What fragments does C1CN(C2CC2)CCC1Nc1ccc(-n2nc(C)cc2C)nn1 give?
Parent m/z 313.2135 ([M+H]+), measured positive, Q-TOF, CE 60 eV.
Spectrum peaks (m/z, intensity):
124.112	999 "C8H14N+"
70.065	577 "C4H8N+"
96.081	534 "C6H10N+"
82.065	525 "C5H8N+"
94.065	361 "C6H8N+"
79.029	340 "C4H3N2+"
79.055	307 "C6H7+"
84.081	282 "C5H10N+"
80.050	263 "C5H6N+"
122.098	251 "C8H12N+"
77.039	237 "C6H5+"
CCS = 175.9
